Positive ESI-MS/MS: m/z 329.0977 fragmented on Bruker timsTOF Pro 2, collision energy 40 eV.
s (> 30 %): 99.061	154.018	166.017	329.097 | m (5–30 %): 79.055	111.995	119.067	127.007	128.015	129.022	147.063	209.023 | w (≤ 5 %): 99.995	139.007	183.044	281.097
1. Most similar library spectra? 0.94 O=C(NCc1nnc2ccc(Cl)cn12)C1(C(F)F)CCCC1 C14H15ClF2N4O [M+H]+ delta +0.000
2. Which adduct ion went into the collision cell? [M+H]+
3. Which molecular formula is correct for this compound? C14H15ClF2N4O
4. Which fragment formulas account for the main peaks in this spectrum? 209.023 C8H6ClN4O+, 147.063 C7H9F2O+, 119.067 C6H9F2+, 99.061 C6H8F+, 79.055 C6H7+
5. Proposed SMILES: O=C(NCc1nnc2c(Cl)cccn12)C1(C(F)F)CCCC1
